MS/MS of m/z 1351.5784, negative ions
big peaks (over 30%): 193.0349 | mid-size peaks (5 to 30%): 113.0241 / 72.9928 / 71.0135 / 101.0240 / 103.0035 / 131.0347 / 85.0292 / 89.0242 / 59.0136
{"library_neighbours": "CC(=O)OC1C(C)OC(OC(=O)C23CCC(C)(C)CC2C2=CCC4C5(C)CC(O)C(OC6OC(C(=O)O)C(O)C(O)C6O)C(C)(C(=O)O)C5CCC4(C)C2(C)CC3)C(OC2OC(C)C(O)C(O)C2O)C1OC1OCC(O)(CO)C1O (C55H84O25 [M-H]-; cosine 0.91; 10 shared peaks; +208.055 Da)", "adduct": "[M-H]-", "formula": "C62H96O32", "fragments": "193.0349 C6H9O7-, 113.0241 C5H5O3-, 72.9928 C2HO3-", "rdbe": "15", "class": "Terpene glycosides", "smiles": "CC(=O)OC1C(C)OC(OC(=O)C23CCC4(C)C(=CCC5C6(C)CC(O)C(OC7OC(C(=O)O)C(O)C(O)C7O)C(C)(C(=O)O)C6CCC54C)C2CC(C)(C)CC3O)C(OC2OC(C)C(O)C(OC3OC(CO)C(O)C(O)C3O)C2O)C1OC1OC(CO)C(O)C(O)C1O", "instrument": "Orbitrap ID-X", "collision_energy": "NCE 30%"}
